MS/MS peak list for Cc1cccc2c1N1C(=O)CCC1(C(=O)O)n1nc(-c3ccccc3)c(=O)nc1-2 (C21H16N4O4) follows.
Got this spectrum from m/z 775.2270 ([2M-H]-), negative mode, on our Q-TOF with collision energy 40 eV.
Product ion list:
#m/z (Th), rel. int.
225.0681, 46
262.0973, 81
287.1147, 37
290.0919, 684
325.1092, 130
343.1202, 1000
Ion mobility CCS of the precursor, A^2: 273.9
